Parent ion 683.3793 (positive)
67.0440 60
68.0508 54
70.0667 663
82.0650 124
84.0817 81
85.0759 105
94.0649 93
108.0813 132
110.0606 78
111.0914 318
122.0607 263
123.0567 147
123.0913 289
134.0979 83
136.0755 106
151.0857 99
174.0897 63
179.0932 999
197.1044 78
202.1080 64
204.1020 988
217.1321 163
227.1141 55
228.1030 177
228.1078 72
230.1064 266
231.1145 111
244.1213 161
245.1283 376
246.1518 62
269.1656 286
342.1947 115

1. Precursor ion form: [2M+H]+
2. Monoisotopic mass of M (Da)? 341.1852
3. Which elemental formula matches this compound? C18H23N5O2
4. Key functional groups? amide, secondary amine, benzene ring, pyrrolidine
5. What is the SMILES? Cc1cc(C)c2c(c1)N(C(=O)c1nnn(C3CCNC3)c1C)CCO2
6. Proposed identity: 6,8-dimethyl-4-[5-methyl-1-(pyrrolidin-3-yl)-1H-1,2,3-triazole-4-carbonyl]-3,4-dihydro-2H-1,4-benzoxazine
7. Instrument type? Bruker timsTOF Pro 2
8. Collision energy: 60 eV
9. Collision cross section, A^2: 256.2
